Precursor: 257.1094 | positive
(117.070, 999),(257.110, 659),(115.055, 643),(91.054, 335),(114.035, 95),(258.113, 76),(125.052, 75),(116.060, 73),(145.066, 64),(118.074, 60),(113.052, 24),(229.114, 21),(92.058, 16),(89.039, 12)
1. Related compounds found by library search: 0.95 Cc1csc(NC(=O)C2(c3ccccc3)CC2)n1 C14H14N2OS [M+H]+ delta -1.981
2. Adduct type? [M+H]+
3. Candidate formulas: C17H17Cl (+1.0 ppm), C7H15ClF2N6 (+2.5 ppm), C15H13FN2O (+3.6 ppm), C7H17FN4O3S (+6.2 ppm), C11H22Cl2O2 (+9.5 ppm); 19 CHNOPSFCl formulas within 10 ppm
4. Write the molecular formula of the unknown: C15H13FN2O
5. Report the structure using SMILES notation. C1CC1(C(=O)Nc1ccncc1F)c1ccccc1
6. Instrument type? Bruker timsTOF Pro 2
7. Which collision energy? 20/40/60 eV combined
8. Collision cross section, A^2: 159.4
